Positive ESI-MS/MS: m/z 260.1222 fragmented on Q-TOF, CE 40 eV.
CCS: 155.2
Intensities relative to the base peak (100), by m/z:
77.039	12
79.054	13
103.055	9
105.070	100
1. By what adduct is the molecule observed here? [M+H]+
2. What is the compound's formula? C14H17N3S
3. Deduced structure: C=CCn1c(C)nnc1SCc1ccccc1C
4. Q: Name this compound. 3-methyl-5-{[(2-methylphenyl)methyl]sulfanyl}-4-(prop-2-en-1-yl)-4H-1,2,4-triazole
